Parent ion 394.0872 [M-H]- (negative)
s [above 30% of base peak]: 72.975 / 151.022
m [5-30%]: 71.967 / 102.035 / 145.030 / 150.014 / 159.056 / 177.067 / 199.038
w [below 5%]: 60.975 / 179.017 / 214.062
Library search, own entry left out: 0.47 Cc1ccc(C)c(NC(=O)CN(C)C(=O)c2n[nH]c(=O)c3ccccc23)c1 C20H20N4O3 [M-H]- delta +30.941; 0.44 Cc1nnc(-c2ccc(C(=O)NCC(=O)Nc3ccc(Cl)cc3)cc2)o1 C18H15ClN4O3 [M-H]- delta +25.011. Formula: C20H17N3O4S. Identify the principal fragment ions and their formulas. 179.017 C9H7O2S-; 177.067 C9H9N2O2-; 159.056 C9H7N2O-; 151.022 C8H7OS-; 150.014 C8H6OS-; 145.030 C9H5O2-; 72.975 C2HOS-; 71.967 C2OS-. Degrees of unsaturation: 14. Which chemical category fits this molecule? Benzodiazines. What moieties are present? imide, thioether, benzene ring, pyrimidine. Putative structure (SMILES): O(Cc1nc2ccccc2c(=O)n1C)c1ccc(CC2SC(=O)NC2=O)cc1. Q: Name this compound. Balaglitazone. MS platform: Orbitrap ID-X. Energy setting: 60% (normalized).
